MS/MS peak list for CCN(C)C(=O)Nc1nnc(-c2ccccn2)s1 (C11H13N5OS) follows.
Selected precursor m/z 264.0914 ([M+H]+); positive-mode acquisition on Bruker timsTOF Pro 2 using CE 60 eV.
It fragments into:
abundant, over 30%: [105.045 78.035 [C5H4N+]]
less abundant, 5 to 30%: [205.018 [C8H5N4OS+] 104.037 100.981 85.970 69.009 [C2HN2O+]]
low abundance, up to 5%: [137.018 122.007 103.030 86.060 [C4H8NO+]]
Collision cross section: 155.5
